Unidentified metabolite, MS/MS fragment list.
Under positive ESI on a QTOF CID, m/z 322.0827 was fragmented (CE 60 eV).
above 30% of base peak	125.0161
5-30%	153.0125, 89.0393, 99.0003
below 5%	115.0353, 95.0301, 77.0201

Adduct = [M+H]+
Neutral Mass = 321.0743
Precursor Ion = C14H16ClF3NO2+
Fragments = 115.0353 C6H5F2+, 89.0393 C4H6FO+
Formula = C14H15ClF3NO2
Rdbe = 6
Groups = amide, alcohol, benzene ring, piperidine, trifluoromethyl, aryl chloride
Smiles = Cc1cc(C(=O)N2CCC(O)(C(F)(F)F)CC2)ccc1Cl
